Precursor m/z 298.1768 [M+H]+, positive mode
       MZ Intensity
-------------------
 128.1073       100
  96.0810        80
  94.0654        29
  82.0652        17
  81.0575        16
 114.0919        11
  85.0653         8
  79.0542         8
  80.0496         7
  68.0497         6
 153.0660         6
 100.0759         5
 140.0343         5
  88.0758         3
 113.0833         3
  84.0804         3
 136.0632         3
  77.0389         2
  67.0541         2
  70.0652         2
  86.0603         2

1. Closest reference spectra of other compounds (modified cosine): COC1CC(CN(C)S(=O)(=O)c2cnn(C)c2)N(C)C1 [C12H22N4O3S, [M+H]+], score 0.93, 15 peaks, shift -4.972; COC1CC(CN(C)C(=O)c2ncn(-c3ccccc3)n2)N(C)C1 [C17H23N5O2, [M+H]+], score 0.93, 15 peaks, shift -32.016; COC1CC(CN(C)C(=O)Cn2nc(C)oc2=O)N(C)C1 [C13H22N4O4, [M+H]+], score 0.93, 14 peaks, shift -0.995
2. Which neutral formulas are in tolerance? C14H23N3O4 (+2.2 ppm), C15H19N7 (-2.3 ppm), C12H25F2N3OS (+3.0 ppm), C17H22F3N (-3.1 ppm), C11H27N3O4S (-9.1 ppm); 19 CHNOPSFCl formulas within 10 ppm
3. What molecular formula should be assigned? C14H23N3O4
4. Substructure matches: amide, methoxy, tertiary amine, pyrrolidine
5. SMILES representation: COCc1cc(C(=O)N(C)CC2CC(OC)CN2C)no1
6. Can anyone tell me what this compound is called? N-{[(2S,4S)-4-methoxy-1-methylpyrrolidin-2-yl]methyl}-5-(methoxymethyl)-N-methyl-1,2-oxazole-3-carboxamide
7. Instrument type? Bruker timsTOF Pro 2
8. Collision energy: 40 eV
9. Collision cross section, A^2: 168.4
